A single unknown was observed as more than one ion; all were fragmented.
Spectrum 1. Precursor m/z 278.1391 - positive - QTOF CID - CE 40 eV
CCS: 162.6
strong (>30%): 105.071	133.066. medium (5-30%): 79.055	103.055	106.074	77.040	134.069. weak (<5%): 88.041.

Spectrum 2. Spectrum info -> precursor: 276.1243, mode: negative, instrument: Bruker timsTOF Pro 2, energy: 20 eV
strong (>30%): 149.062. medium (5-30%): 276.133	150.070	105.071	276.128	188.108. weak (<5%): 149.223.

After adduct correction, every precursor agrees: 277.1318 from 278.1391 as [M+H]+; 277.1316 from 276.1243 as [M-H]-.
Formula: C15H19NO4
Fragments: from the [M-H]- precursor, 105.071 C8H9-
Smiles: Cc1ccc(C)c(C(=O)N2CCOC(CC(=O)O)C2)c1
